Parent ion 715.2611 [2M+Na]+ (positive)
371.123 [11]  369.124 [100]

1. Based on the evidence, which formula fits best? C18H22N2O3S
2. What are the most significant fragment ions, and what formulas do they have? 369.124 C18H22N2NaO3S+
3. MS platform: Bruker timsTOF Pro 2
4. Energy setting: 40 eV
5. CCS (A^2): 257.5
